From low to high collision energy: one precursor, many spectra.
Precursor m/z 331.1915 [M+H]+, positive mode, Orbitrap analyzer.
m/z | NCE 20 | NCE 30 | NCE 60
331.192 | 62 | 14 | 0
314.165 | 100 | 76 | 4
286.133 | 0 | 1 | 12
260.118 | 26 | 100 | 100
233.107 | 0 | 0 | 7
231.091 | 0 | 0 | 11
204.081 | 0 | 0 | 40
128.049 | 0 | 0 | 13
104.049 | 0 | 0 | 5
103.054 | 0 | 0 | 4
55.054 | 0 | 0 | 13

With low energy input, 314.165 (C21H20N3+) is the prominent product ion; with high energy input, 260.118 (C17H14N3+) is.
{"formula": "C21H22N4", "name": "1-(5,6-DIPHENYLPYRAZIN-2-YL)PIPERIDIN-4-AMINE", "smiles": "NC1CCN(c2cnc(-c3ccccc3)c(-c3ccccc3)n2)CC1"}
